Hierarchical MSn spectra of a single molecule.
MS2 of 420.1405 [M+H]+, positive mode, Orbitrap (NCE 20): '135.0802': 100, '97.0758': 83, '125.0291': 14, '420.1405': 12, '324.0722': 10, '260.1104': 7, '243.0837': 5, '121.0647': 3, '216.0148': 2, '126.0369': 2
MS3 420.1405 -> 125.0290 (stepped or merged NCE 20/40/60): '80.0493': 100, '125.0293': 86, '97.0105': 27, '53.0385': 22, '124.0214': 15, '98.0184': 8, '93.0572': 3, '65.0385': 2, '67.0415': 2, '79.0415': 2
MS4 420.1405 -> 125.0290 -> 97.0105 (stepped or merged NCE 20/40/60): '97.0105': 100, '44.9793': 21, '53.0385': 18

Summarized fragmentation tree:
C20H26N3O3S2+ -(C14H19N2O3S)-> C6H7NS+ -(CH2N)-> C5H5S+
Question: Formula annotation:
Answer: C20H25N3O3S2
Question: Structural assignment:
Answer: COc1ccc(CCS(=O)(=O)NCC(c2ccsc2)n2nc(C)cc2C)cc1
